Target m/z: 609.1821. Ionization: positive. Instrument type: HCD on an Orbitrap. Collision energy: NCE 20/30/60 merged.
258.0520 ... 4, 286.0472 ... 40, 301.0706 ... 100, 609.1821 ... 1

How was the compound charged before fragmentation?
[M+H]+
Neutral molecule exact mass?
608.1741
Molecular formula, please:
C28H32O15
What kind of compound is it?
Phenylpropanoids and polyketides > Flavonoids
NPClassifier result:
Shikimates and Phenylpropanoids / Flavonoids / Flavones
Compound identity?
Neodiosmin
Predicted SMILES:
COc1ccc(-c2cc(=O)c3c(O)cc(OC4OC(CO)C(O)C(O)C4OC4OC(C)C(O)C(O)C4O)cc3o2)cc1O
